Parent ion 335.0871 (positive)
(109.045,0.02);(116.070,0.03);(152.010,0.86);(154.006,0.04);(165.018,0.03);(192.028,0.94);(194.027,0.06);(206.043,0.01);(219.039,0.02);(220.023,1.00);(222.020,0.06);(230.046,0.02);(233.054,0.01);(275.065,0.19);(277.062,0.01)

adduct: [M+H]+
candidate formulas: C16H15FN2O3S (+3.2 ppm), C8H20ClFN6OS2 (-4.3 ppm), C9H15F4N4O3P (-5.9 ppm), C17H8F2N6 (+5.9 ppm); 99 CHNOPSFCl formulas within 10 ppm
formula: C16H15FN2O3S
groups: ester, amide, methoxy, benzene ring, thiazole, aryl fluoride
smiles: COC(=O)C1(NC(=O)Cc2nc(-c3ccc(F)cc3)cs2)CC1
instrument: Bruker timsTOF Pro 2
collision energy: 40 eV
ccs: 175.8
